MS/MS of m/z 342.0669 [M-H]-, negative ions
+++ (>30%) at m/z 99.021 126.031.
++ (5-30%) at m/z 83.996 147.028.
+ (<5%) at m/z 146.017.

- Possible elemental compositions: C15H13N5O3S (+0.8 ppm), C11H16ClF2N3O5 (-1.4 ppm), C17H14ClF4N (-2.7 ppm); 93 CHNOPSFCl formulas within 10 ppm
- State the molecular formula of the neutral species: C15H13N5O3S
- How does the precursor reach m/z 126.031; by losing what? C11H8N2OS
- DBE: 12
- Does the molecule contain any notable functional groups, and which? amide; nitro; benzene ring; pyrazole; thiazole
- Translate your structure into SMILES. Cn1ncc([N+](=O)[O-])c1C(=O)Nc1nc(Cc2ccccc2)cs1
- Which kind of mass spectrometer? Bruker timsTOF Pro 2
- Collision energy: 40 eV
- CCS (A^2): 183.4
